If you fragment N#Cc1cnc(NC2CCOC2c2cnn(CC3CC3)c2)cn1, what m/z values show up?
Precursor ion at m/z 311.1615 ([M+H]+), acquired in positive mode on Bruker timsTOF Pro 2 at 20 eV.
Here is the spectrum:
137.0714[5]
175.0983[10]
189.0779[19]
191.1184[8]
239.1039[11]
257.1151[23]
281.1510[31]
293.1512[33]
311.1621[100]
